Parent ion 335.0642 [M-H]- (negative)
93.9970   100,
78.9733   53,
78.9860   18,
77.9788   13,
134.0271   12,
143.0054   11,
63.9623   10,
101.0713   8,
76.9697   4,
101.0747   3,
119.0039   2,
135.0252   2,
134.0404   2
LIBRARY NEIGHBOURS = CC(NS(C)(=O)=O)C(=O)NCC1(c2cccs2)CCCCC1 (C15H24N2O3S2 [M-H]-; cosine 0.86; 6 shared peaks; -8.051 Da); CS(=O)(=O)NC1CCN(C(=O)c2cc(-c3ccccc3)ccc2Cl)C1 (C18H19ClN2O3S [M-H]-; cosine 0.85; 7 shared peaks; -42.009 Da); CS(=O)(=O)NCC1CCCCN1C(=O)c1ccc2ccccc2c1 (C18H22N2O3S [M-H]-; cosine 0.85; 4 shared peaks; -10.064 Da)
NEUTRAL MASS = 336.0711
CANDIDATE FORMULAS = C15H22Cl2O2S (-0.8 ppm), C13H18ClFN2O3S (+1.2 ppm), C24H13Cl (+2.7 ppm), C12H17ClN2O7 (-2.8 ppm), C13H18ClF5S (-6.9 ppm); 110 CHNOPSFCl formulas within 10 ppm
FORMULA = C13H18ClFN2O3S
FRAGMENTS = 93.9970 CH4NO2S-; 78.9860 CH3O2S-; 78.9733 HNO2S-
GROUPS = amide, sulfonamide, benzene ring, aryl fluoride, aryl chloride
SMILES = CC(C)(NS(C)(=O)=O)C(=O)NCCc1ccc(F)cc1Cl
INSTRUMENT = Bruker timsTOF Pro 2
COLLISION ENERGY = 60 eV
CCS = 170.9
